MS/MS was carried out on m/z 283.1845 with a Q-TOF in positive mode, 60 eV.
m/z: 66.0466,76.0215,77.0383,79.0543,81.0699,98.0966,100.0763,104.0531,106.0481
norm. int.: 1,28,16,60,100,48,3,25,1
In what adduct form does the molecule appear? [M+H]+
Determine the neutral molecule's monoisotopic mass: 282.1766
What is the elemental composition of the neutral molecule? C15H26N2OS
Elemental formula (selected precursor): C15H27N2OS+
Which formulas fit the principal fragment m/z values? 104.0531 C4H10NS+; 98.0966 C6H12N+; 81.0699 C6H9+; 79.0543 C6H7+; 77.0383 C6H5+; 76.0215 C2H6NS+
What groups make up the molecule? amide; tertiary amine; thioether
Best-matching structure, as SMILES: C=CCCC(=O)NCC1(N2CCSCC2)CCCC1
Identify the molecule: N-{[1-(thiomorpholin-4-yl)cyclopentyl]methyl}pent-4-enamide
